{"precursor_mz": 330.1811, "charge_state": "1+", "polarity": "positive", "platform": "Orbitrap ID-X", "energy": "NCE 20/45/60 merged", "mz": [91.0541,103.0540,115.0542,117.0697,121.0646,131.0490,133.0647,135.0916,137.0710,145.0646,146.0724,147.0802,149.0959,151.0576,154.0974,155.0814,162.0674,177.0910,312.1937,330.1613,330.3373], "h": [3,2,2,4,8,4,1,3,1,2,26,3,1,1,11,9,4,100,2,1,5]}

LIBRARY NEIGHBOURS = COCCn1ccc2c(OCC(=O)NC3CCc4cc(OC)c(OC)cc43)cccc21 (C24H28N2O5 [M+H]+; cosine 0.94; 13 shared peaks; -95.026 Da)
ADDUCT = [M+H]+
NEUTRAL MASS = 329.1739
CANDIDATE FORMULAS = C18H23N3O3 (-0.4 ppm), C12H24N7O2P (+2.8 ppm), C11H20FN9O2 (+4.3 ppm); 17 CHNOPSFCl formulas within 5 ppm
FORMULA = C18H23N3O3
DIAGNOSTIC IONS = 121.0646 = methoxybenzyl, 91.0541 = benzyl/tropylium
GROUPS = amide, methoxy, benzene ring, pyrazole
SMILES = COc1cc2c(cc1OC)C(NC(=O)c1cc(C(C)C)[nH]n1)CC2
